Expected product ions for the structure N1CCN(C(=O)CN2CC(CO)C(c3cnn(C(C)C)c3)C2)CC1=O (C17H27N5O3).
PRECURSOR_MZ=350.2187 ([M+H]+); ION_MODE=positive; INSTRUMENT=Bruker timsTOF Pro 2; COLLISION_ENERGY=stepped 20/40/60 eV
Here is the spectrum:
strong (>30%): 222.1604 350.2189
medium (5-30%): 81.0452 107.0615 119.0611 121.0766 123.0924 133.0767 149.1075 166.1342
